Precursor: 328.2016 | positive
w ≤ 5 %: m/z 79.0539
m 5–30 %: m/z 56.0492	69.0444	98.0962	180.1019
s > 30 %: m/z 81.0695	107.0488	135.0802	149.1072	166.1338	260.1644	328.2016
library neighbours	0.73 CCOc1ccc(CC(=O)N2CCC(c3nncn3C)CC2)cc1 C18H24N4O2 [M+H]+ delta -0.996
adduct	[M+H]+
formula	C19H25N3O2
fragments	260.1644 C16H22NO2+, 180.1019 C10H14NO2+, 166.1338 C9H16N3+, 149.1072 C9H13N2+, 135.0802 C9H11O+, 107.0488 C7H7O+, 81.0695 C6H9+, 69.0444 C3H5N2+
groups	amide, benzene ring, pyrazole
smiles	CCOc1ccc(CC(=O)NC2CCC(n3cccn3)CC2)cc1
instrument	Orbitrap ID-X
collision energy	merged NCE 20/30/60
